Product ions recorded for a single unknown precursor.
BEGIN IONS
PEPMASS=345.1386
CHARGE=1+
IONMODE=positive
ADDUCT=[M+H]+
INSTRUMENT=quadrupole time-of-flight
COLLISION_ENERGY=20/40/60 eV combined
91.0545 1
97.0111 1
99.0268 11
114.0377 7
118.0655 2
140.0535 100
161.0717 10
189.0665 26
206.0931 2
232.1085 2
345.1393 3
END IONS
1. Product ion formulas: 189.0665 C10H9N2O2+; 161.0717 C9H9N2O+; 140.0535 C7H10NS+
2. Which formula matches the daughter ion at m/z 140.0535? C7H10NS+
3. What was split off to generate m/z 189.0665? C7H12N2S
4. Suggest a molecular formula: C17H20N4O2S
5. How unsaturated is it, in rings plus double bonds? 10
6. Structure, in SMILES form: Cc1nc(C)c(C(C)NC(=O)c2cccc(N3CCNC3=O)c2)s1
